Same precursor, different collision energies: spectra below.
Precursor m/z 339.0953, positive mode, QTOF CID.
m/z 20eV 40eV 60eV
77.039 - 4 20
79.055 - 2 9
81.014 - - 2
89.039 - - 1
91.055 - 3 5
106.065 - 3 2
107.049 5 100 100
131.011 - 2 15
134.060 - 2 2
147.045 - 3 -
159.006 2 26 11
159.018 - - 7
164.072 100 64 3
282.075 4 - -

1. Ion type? [M+H]+
2. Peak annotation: 159.006 C7H2F3O+; 131.011 C6H2F3+; 107.049 C7H7O+; 77.039 C6H5+
3. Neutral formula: C16H13F3N2O3
4. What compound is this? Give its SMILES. NC(=O)COc1cccc(CNC(=O)c2cc(F)c(F)c(F)c2)c1
